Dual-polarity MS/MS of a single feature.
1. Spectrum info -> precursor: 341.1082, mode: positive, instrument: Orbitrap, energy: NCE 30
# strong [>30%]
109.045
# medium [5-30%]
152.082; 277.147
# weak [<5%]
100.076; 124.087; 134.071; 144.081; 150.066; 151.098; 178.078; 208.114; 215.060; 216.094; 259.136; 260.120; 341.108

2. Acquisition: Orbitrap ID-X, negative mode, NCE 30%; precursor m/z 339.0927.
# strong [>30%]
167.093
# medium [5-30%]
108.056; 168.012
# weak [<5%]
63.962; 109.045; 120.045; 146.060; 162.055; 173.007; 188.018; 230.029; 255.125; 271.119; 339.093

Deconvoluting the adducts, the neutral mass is 340.1009 from 341.1082 as [M+H]+; 340.1000 from 339.0927 as [M-H]-.
FORMULA: C14H17FN4O3S
FRAGMENTS: from the [M+H]+ precursor, 152.082 C7H10N3O+; 134.071 C7H8N3+; 109.045 C7H6F+
SMILES: O=S(=O)(Cc1ccccc1F)NCC1CCC(c2ncn[nH]2)O1
